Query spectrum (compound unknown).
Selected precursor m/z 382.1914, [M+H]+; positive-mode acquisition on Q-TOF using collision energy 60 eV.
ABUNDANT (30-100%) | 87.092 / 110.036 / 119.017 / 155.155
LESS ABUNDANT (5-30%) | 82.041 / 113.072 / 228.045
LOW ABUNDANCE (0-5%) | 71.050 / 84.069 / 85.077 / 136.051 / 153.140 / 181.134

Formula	C17H27N5O3S
Smiles	O=C(Nc1ccnn1C1CCS(=O)(=O)C1)N1CCN(C2CCCC2)CC1
